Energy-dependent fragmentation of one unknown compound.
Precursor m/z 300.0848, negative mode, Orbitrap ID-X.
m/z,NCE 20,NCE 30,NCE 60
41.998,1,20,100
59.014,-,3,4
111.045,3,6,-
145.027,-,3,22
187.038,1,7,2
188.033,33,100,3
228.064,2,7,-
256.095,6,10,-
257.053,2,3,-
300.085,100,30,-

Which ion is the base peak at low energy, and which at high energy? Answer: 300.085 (C14H13F3NO3-) and 41.998 (CNO-), respectively.
Adduct: [M-H]-
Fragments: 188.033 C8H5F3NO-; 145.027 C7H4F3-; 41.998 CNO-
Formula: C14H14F3NO3
Smiles: O=C(O)CC1(NC(=O)c2cccc(C(F)(F)F)c2)CCC1
